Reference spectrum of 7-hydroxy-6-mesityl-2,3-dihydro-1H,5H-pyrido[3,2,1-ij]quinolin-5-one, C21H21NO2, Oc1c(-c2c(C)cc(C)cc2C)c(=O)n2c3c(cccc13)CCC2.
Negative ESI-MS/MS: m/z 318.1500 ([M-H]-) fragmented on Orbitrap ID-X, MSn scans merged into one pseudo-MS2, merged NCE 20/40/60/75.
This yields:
Large: 159.081 / 318.149 [C21H20NO2-]. Medium: 144.058 / 300.138 [C21H18NO-]. Small: 158.074.
